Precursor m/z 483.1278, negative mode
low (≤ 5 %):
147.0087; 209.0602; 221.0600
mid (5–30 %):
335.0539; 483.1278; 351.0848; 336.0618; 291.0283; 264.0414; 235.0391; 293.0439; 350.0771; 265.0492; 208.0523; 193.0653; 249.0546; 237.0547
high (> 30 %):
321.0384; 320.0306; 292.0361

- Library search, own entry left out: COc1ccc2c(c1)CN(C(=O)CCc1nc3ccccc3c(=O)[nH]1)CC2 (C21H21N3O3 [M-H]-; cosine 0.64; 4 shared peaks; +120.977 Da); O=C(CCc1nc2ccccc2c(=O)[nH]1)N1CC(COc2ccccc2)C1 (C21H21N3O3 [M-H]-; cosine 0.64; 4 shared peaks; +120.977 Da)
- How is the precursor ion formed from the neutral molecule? [M-H]-
- Possible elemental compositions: C15H26Cl2N8O6 (-0.3 ppm), C15H30ClN8O2PS2 (-1.8 ppm), C26H23ClF2N2O3 (-3.0 ppm), C20H31Cl2FN2O4S (-3.1 ppm), C25H24O10 (-3.9 ppm); 212 CHNOPSFCl formulas within 5 ppm
- Empirical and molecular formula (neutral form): C25H24O10
- Interpreted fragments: 335.0539 C19H11O6-; 321.0384 C18H9O6-; 292.0361 C17H8O5-
- Which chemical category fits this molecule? Organooxygen compounds / Carbohydrates and carbohydrate conjugates
- Can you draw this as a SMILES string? COc1c(-c2ccc(O)cc2)cc(OC)c2c1oc1cc(O)c(OC3OC(CO)C(O)C3O)cc12
- Which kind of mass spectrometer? Orbitrap ID-X, MSn scans merged into one pseudo-MS2
- Energy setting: stepped or merged NCE 20/40/45/60
